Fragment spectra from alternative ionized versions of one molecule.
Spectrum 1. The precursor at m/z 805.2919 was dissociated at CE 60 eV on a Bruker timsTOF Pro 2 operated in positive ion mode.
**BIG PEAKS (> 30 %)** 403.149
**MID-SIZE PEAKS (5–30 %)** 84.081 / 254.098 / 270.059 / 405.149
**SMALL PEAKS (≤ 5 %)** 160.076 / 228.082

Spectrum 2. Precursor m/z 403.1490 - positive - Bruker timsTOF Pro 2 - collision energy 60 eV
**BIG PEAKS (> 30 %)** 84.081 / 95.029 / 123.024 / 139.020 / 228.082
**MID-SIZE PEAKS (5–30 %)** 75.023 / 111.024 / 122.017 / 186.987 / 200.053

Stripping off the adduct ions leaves 402.1423 from 805.2919 as [2M+H]+; 402.1417 from 403.1490 as [M+H]+.
Q: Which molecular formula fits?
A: C21H23FN2O3S
Q: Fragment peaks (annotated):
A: from the [M+H]+ precursor, 228.082 C14H11FNO+, 123.024 C7H4FO+, 122.017 C7H3FO+, 95.029 C6H4F+, 84.081 C5H10N+
Q: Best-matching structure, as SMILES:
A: O=C(c1ccc(F)c(S(=O)(=O)N2CCCCC2)c1)N1CCCc2ccccc21
